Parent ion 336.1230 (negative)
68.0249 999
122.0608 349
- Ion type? [M+Cl]-
- Neutral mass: 301.1539
- Candidate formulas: C15H27NOS2 (+0.6 ppm), C15H19N5O2 (-0.9 ppm), C10H20ClN9 (+1.9 ppm), C12H25F2NO3S (+4.2 ppm), C12H20FN5O3 (-4.7 ppm); 12 CHNOPSFCl formulas within 5 ppm
- Empirical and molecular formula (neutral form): C15H19N5O2
- Ion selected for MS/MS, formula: C15H19ClN5O2-
- Peak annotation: 122.0608 C7H8NO-, 68.0249 C2H2N3-
- Which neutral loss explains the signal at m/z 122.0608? C8H11ClN4O
- Give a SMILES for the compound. COc1cccc(NC(=O)N2CCCC2Cn2cncn2)c1
- Which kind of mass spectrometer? Orbitrap ID-X
- Energy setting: NCE 60%
